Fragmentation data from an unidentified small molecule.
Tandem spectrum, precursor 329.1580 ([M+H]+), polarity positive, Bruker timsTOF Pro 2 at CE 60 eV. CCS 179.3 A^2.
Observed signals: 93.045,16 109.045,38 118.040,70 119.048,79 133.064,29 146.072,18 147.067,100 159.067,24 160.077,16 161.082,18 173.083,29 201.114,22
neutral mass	328.1500
precursor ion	C18H19F2N4+
diagnostic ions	109.045 = fluorobenzyl
formula	C18H18F2N4
smiles	Fc1ccccc1C(F)C1CCN(c2ncnc3[nH]ccc23)CC1
